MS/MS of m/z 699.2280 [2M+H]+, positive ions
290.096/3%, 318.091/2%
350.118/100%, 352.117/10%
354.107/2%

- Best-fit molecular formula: C16H19N3O4S
- Identify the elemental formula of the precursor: C32H39N6O8S2+
- What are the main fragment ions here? 290.096 C14H16N3O2S+
- Library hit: methyl 3-(3-methanesulfonylphenyl)-5H,6H,7H,8H,9H-[1,2,4]triazolo[4,3-a]azepine-7-carboxylate
- Elucidated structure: c1ccc(S(C)(=O)=O)cc1-c1nnc2n1CCC(C(=O)OC)CC2
- Instrument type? Bruker timsTOF Pro 2
- Energy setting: 20/40/60 eV combined
- Collision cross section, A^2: 258.2
